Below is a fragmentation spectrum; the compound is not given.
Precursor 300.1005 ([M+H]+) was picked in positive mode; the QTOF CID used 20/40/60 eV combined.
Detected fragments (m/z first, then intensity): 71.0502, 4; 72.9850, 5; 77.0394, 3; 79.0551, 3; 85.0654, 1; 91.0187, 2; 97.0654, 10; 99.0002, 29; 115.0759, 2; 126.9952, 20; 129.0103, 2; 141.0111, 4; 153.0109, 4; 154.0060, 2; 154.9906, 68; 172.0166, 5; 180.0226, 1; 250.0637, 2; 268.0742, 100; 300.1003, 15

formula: C14H18ClNO4
smiles: COCC(NC(=O)c1ccc(Cl)c(O)c1)C1CCCO1
